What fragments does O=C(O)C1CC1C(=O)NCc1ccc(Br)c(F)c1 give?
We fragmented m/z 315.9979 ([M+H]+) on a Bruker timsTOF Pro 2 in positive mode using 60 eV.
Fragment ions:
107.0298 (59) 108.0378 (100) 186.9564 (78)
